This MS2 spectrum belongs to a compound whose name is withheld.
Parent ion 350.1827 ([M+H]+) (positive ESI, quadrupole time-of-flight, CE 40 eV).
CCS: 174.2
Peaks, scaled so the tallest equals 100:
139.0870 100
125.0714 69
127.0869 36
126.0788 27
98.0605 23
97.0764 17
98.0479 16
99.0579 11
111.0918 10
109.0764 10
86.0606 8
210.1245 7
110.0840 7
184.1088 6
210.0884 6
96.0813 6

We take [M+H]+, so the intact neutral weighs 350.1827 - 1.0073 = 349.1754 Da.
My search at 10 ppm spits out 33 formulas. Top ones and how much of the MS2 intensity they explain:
C16H23N5O4 +1.2 ppm, 97%
C13H24FN5O5 -2.1 ppm, 97%
C11H24ClN9O2 +3.7 ppm, 97%
C10H24N9O3P +4.2 ppm, 97%
Tied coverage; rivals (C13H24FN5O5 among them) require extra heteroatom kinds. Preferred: C16H23N5O4, +1.2 ppm, RDBE 8.
With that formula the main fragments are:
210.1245 C10H16N3O2+, loss of C6H8N2O2
139.0870 C7H11N2O+, loss of C9H13N3O3
127.0869 C6H11N2O+, loss of C10H13N3O3
125.0714 C6H9N2O+, loss of C10H15N3O3
111.0918 C6H11N2+, loss of C10H13N3O4
109.0764 C6H9N2+, loss of C10H15N3O4
98.0605 C5H8NO+, loss of C11H16N4O3
97.0764 C5H9N2+, loss of C11H15N3O4
86.0606 C4H8NO+, loss of C12H16N4O3
Which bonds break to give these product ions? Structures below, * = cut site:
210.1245 *CC(*)NC(=O)COc1c(C)nn(C)c1C
139.0870 *COc1c(C)nn(C)c1C
127.0869 *Oc1c(C)nn(C)c1C
125.0714 *Oc1c(C)nn(C)c1C
Solution: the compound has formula C16H23N5O4 and SMILES Cc1nn(C)c(C)c1OCC(=O)NC1COCC1Oc1cnn(C)c1.
